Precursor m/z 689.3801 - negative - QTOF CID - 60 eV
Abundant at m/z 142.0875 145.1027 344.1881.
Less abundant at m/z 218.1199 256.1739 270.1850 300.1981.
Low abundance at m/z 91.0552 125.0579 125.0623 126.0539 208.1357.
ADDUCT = [2M-H]-
FORMULA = C20H27NO4
SMILES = CC1CC(C(=O)N2CCC(Cc3ccccc3C(=O)O)CC2)CCO1
